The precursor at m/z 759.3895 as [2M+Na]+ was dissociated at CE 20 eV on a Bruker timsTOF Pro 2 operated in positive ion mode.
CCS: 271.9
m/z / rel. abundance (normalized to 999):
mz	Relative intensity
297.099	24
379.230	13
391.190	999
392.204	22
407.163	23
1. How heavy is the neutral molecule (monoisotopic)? 368.2012
2. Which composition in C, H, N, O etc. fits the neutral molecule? C21H25FN4O
3. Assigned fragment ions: 391.190 C21H25FN4NaO+
